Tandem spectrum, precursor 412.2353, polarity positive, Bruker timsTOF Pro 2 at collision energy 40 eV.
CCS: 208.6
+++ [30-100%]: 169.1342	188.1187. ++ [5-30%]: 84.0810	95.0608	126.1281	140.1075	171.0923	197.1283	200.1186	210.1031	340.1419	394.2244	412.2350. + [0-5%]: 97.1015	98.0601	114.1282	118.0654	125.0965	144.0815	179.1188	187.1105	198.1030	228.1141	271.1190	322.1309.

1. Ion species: [M+H]+
2. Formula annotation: C22H29N5O3
3. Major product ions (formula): 188.1187 C11H14N3+, 169.1342 C9H17N2O+, 140.1075 C8H14NO+
4. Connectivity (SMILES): CCCC1(CCC)NC(=O)N(CC(=O)Nc2c(C)nn(-c3ccccc3)c2C)C1=O
